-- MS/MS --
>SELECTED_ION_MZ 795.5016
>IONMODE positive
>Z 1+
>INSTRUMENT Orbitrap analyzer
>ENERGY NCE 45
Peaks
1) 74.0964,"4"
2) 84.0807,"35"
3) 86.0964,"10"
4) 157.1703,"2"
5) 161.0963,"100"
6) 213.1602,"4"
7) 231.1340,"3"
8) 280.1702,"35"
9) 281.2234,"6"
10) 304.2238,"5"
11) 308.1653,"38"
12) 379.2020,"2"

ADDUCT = [M+H]+
FORMULA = C43H66N6O8
PRECURSOR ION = C43H67N6O8+
FRAGMENTS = 308.1653 C20H22NO2+, 304.2238 C14H30N3O4+, 281.2234 C16H29N2O2+, 280.1702 C19H22NO+, 213.1602 C11H21N2O2+, 161.0963 C11H13O+, 86.0964 C5H12N+, 84.0807 C5H10N+
SMILES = CCN(CC)CCCCC(NC(=O)C(CC(C)C)NC(=O)C(C)NC(=O)C(Cc1ccccc1)NC(=O)c1ccc(C(C)(C)C)cc1)C(=O)NC(CO)C(=O)OC
